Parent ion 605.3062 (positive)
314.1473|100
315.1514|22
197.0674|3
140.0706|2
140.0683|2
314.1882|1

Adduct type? [2M+Na]+
Suggest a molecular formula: C15H21N3O3
In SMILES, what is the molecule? COC1CN(C(=O)Nc2ccc(C3CCC3)cn2)CC1O
Proposed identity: rac-(3R,4R)-N-(5-cyclobutylpyridin-2-yl)-3-hydroxy-4-methoxypyrrolidine-1-carboxamide
Which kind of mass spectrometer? Bruker timsTOF Pro 2
Energy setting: 40 eV
Collision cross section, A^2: 255.3
